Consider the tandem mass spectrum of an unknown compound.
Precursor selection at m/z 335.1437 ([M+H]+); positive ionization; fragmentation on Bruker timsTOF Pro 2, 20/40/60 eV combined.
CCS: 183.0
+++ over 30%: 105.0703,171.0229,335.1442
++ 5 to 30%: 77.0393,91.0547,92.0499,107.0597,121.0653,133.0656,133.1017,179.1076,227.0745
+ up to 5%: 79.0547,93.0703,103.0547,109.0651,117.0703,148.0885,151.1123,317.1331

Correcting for [M+H]+, the parent compound comes out at 335.1437 - 1.0073 = 334.1364 Da.
formula_candidates=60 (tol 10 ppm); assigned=C17H22N2O3S; error=+3.9 ppm; rdbe=8
Which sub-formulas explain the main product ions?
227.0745 C11H15O3S+, loss of C6H8N2
133.1017 C10H13+, loss of C7H10N2O3S
121.0653 C8H9O+, loss of C9H14N2O2S
107.0597 C6H7N2+, loss of C11H16O3S
105.0703 C8H9+, loss of C9H14N2O3S
103.0547 C8H7+, loss of C9H16N2O3S
92.0499 C6H6N+, loss of C11H17NO3S
91.0547 C7H7+, loss of C10H16N2O3S; benzyl/tropylium
77.0393 C6H5+, loss of C11H18N2O3S; phenyl
Putative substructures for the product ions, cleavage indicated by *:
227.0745 *S(=O)(=O)c1cc(C(C)C)c(C)cc1OC
133.1017 *c1cc(C)c(C(C)C)cc1*
121.0653 *c1cc(*)c(OC)cc1C
107.0597 *NCc1ccccn1
Solution: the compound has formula C17H22N2O3S and SMILES COc1cc(C)c(C(C)C)cc1S(=O)(=O)NCc1ccccn1.
